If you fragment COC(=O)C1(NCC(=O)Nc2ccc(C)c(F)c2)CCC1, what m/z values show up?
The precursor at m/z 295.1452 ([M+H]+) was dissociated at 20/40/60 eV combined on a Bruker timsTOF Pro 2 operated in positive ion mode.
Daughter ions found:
+++ (above 30% of base peak): [235.1248 [C13H16FN2O+] 82.0651 [C5H8N+] 114.0916 [C6H12NO+] 142.0868 [C7H12NO2+]]
++ (5-30%): [110.0602 [C6H8NO+] 295.1463 [C15H20FN2O3+] 138.0716 [C8H9FN+]]
+ (below 5%): [113.0601 [C6H9O2+] 126.0722 [C7H9FN+]]
CCS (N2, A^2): 169.4
